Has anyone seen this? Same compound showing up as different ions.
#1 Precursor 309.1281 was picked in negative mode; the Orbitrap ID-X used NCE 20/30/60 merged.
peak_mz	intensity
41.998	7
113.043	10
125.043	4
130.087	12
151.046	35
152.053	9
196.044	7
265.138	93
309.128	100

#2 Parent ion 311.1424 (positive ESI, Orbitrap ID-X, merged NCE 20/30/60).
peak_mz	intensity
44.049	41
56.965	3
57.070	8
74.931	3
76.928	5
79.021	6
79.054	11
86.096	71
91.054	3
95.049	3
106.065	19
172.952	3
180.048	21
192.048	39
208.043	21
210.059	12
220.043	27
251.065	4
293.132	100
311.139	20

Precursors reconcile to 310.1354 from 309.1281 as [M-H]-; 310.1351 from 311.1424 as [M+H]+.
Question: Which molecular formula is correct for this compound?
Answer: C15H22N2O3S
Question: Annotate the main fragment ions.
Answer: from the [M+H]+ precursor, 293.132 C15H21N2O2S+; 220.043 C11H10NO2S+; 192.048 C10H10NOS+; 86.096 C5H12N+; 44.049 C2H6N+
Question: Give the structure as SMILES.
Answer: CCCCNCC(=O)Nc1sc2c(c1C(=O)O)CCCC2
